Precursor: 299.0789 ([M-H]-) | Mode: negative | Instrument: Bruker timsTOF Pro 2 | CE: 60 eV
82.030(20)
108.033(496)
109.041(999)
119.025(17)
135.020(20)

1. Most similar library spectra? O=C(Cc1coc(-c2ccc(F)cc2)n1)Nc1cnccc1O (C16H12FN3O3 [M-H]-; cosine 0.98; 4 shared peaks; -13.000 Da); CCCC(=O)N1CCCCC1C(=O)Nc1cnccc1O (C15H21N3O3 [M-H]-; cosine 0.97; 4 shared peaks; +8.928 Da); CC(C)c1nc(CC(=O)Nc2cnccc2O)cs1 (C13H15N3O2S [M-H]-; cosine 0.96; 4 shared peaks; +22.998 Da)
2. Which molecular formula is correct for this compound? C14H12N4O4
3. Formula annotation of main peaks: 109.041 C5H5N2O-; 108.033 C5H4N2O-
4. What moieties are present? amide; pyridine; furan
5. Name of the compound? 3-[3-(furan-3-yl)-1,2,4-oxadiazol-5-yl]-N-(4-hydroxypyridin-3-yl)propanamide
6. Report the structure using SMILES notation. O=C(CCc1nc(-c2ccoc2)no1)Nc1cnccc1O
